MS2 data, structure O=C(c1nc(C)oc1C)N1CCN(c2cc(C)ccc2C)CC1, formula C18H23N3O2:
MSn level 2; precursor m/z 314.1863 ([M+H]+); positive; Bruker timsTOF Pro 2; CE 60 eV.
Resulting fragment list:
Abundant (> 30 %) at m/z 82.030 [C4H4NO+],124.040 [C6H6NO2+].
Less abundant (5–30 %) at m/z 96.046 [C5H6NO+],105.071 [C8H9+],118.066 [C8H8N+],123.056 [C6H7N2O+],132.082 [C9H10N+],133.089 [C9H11N+].
Low abundance (≤ 5 %) at m/z 77.040 [C6H5+],79.056,91.055 [C7H7+],103.055 [C8H7+],108.045 [C6H6NO+],117.058 [C8H7N+],130.066 [C9H8N+],131.073 [C9H9N+],144.081 [C10H10N+],148.113 [C10H14N+].
CCS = 181.3
